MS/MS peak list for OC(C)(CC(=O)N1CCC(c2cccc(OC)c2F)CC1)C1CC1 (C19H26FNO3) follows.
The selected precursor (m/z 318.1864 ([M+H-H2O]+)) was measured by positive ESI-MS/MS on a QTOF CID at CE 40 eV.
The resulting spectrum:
[139.056 1.000],
[193.103 0.455],
[178.080 0.285],
[165.071 0.245],
[164.063 0.182],
[162.084 0.168],
[161.077 0.135],
[109.045 0.132],
[147.060 0.131],
[194.101 0.126],
[151.056 0.098],
[146.053 0.097],
[163.056 0.077],
[153.071 0.065],
[208.114 0.060],
[158.074 0.054],
[123.061 0.048],
[125.040 0.047],
[173.097 0.040],
[176.064 0.037]
